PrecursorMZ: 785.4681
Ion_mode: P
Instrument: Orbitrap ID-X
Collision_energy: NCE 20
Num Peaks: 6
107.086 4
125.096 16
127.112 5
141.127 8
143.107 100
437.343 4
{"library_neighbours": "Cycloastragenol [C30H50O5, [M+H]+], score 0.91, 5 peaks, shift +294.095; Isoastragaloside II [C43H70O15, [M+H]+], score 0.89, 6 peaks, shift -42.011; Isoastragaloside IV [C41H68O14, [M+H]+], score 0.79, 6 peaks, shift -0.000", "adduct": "[M+H]+", "formula": "C41H68O14", "fragments": "143.107 C8H15O2+, 141.127 C9H17O+, 127.112 C8H15O+, 125.096 C8H13O+, 107.086 C8H11+", "groups": "alcohol; glycoside; steroid-type tetracycle", "smiles": "CC(C)(O)C1CCC(C)(C2C(O)CC3(C)C4CC(O)C5C(C)(C)C(OC6OCC(O)C(O)C6OC6OC(CO)C(O)C(O)C6O)CCC56CC46CCC23C)O1", "name": "Astragaloside III", "main_genus": "Astragalus"}
